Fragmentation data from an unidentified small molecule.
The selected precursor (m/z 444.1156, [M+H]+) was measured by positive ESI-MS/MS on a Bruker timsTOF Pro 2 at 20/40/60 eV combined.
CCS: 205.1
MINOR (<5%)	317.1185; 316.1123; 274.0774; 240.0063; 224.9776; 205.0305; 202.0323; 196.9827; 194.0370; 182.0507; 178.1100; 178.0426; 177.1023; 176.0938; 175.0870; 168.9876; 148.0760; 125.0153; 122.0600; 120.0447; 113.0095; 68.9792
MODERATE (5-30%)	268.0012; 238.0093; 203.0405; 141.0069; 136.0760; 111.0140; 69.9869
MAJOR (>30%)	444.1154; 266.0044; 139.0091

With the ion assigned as [M+H]+, the free molecule has mass 444.1156 - 1.0073 = 443.1083.
Accurate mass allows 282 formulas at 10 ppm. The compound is C22H22ClN3O3S (+2.9 ppm, 13 rings plus double bonds).
My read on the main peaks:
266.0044 C12H9ClNO2S+, loss of C10H14N2O
238.0093 C11H9ClNOS+, loss of C11H14N2O2
177.1023 C10H13N2O+, loss of C12H10ClNO2S
136.0760 C8H10NO+, loss of C14H13ClN2O2S
111.0140 C5H5NS+, loss of C17H18ClN2O3
Likely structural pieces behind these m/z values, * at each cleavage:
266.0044 *C(=O)c1sc(COc2ccc(Cl)cc2)nc1C
238.0093 *c1sc(COc2ccc(Cl)cc2)nc1C
177.1023 *N1CCN(c2ccc(O)cc2)CC1
111.0140 *Cc1nc(C)c(*)s1
Correct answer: Cc1nc(COc2ccc(Cl)cc2)sc1C(=O)N1CCN(c2ccc(O)cc2)CC1 with formula C22H22ClN3O3S
